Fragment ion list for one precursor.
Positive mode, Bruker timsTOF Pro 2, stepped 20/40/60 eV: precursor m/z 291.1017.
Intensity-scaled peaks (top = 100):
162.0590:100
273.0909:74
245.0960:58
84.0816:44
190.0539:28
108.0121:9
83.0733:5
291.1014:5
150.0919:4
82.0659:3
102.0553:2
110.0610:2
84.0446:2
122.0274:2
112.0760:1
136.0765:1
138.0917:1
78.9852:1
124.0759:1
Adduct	[M+H]+
Neutral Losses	H2O (water) to 273.0909, CH2O2 (formic acid (or H2O + CO)) to 245.0960
Formula	C11H18N2O5S
Smiles	O=C(O)C1(NC(=O)C2CCCN(S(C)(=O)=O)C2)CC1
